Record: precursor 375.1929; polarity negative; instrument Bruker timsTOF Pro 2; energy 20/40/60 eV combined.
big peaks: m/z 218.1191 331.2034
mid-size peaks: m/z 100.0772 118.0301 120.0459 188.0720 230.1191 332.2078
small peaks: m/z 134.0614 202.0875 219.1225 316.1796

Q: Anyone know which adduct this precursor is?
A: [M-H]-
Q: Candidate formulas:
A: C11H30F2N8S2 (-0.3 ppm), C20H28N2O5 (+0.9 ppm), C10H29FN8O4S (-3.9 ppm); 61 CHNOPSFCl formulas within 10 ppm
Q: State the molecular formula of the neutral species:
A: C20H28N2O5
Q: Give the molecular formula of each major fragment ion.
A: 331.2034 C19H27N2O3-, 230.1191 C14H16NO2-, 218.1191 C13H16NO2-, 120.0459 C7H6NO-, 100.0772 C5H10NO-
Q: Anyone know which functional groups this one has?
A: carboxylic acid, amide, methoxy, benzene ring, piperidine
Q: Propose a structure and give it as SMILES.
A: COc1ccc(C(NC(=O)C2CCCN(C(=O)C(C)(C)C)C2)C(=O)O)cc1
